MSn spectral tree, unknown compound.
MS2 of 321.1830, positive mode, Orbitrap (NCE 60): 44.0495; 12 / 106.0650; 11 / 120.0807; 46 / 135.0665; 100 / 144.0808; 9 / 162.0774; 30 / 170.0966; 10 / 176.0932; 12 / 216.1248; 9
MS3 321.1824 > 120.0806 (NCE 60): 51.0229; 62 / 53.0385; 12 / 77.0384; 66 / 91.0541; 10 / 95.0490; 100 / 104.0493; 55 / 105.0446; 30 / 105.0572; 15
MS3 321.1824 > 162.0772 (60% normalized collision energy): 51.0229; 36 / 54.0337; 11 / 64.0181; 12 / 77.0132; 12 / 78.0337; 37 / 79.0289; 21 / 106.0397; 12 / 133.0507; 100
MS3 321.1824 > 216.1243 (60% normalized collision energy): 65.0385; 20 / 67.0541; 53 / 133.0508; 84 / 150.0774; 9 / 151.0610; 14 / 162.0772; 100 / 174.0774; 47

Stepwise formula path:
C18H21N6+ -(C10H11N5)-> C8H10N+
C18H21N6+ -(C11H13N)-> C7H8N5+
C18H21N6+ -(C7H7N)-> C11H14N5+
1. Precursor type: [M+H]+
2. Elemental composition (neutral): C18H20N6
3. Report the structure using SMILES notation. Cn1ncc2c(N3CC4CN(c5ccccc5)CC4C3)ncnc21
